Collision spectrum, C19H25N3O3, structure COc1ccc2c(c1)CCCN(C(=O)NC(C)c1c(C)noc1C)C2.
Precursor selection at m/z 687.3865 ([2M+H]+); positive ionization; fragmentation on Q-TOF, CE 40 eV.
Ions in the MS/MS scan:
mz,intensity,formula
124.077,2,C7H10NO+
135.081,7,C9H11O+
161.097,3,C11H13O+
204.102,100,C12H14NO2+
221.129,6,C12H17N2O2+
247.145,68,C14H19N2O2+
344.197,29,C19H26N3O3+
